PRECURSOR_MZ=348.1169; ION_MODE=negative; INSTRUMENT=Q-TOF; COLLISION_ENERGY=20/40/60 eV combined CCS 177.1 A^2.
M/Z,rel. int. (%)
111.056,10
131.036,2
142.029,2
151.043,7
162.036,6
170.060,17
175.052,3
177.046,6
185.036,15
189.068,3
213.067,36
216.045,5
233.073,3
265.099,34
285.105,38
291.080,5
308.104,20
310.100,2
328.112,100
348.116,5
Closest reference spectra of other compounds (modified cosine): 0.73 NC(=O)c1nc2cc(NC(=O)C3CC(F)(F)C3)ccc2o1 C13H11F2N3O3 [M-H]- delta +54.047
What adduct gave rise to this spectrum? [M-H]-
Give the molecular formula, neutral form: C17H17F2N3O3
Label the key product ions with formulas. 328.112 C17H15FN3O3-; 308.104 C17H14N3O3-; 285.105 C16H14FN2O2-; 213.067 C12H9N2O2-; 170.060 C11H8NO-; 162.036 C9H5FNO-; 151.043 C11H5N-; 111.056 C5H7N2O-
Which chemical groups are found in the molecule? amide; benzene ring; pyrrolidine; aryl fluoride
SMILES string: NC(=O)C1CC(F)CN1C(=O)CCc1ncc(-c2ccccc2F)o1
Proposed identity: (2S,4R)-4-fluoro-1-{3-[5-(2-fluorophenyl)-1,3-oxazol-2-yl]propanoyl}pyrrolidine-2-carboxamide
